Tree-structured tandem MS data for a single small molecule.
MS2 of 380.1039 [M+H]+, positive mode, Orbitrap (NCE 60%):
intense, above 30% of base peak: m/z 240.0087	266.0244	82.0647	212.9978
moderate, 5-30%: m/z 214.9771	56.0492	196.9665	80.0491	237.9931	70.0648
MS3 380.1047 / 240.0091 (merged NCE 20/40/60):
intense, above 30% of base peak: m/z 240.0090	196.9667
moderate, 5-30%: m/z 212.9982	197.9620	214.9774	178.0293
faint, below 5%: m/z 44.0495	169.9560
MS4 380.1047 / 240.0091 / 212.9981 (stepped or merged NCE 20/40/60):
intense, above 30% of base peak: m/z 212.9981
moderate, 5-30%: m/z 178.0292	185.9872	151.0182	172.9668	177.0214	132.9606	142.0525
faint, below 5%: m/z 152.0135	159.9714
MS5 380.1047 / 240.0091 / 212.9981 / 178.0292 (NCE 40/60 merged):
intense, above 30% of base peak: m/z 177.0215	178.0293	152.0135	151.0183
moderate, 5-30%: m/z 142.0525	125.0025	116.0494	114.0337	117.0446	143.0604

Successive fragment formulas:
C17H20Cl2N5O+, minus C7H12N2O gives C10H8Cl2N3+, minus CHN gives C9H7Cl2N2+, minus Cl gives C9H7ClN2+
Deduce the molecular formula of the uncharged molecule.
C17H19Cl2N5O
Translate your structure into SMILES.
O=C(CN1CCN(c2cnc3cc(Cl)c(Cl)cc3n2)CC1)NC1CC1
